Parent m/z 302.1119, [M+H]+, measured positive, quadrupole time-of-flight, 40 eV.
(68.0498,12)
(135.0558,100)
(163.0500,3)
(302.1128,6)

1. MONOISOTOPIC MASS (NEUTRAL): 301.1038
2. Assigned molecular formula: C13H14F3N3O2
3. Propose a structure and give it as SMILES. N1(C(=O)c2cc(=O)[nH]c(C3CC3)n2)CCCC1C(F)(F)F
